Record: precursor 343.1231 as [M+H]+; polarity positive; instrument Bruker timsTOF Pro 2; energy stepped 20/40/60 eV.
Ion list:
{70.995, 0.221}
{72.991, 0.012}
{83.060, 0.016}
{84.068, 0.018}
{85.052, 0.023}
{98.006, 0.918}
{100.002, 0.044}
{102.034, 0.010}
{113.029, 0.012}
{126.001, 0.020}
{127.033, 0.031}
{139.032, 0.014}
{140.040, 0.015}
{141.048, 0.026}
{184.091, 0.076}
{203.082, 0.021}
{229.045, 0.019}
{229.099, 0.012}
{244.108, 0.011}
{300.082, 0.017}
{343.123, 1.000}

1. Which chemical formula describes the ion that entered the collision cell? C17H19N4O2S+
2. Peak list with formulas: 184.091 C8H14N3S+, 127.033 C5H7N2S+, 98.006 C4H4NS+
3. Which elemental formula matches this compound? C17H18N4O2S
4. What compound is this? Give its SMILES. N#Cc1ccc(OCC(=O)N2CCN(Cc3cscn3)CC2)cc1
5. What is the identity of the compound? 4-(2-oxo-2-{4-[(1,3-thiazol-4-yl)methyl]piperazin-1-yl}ethoxy)benzonitrile
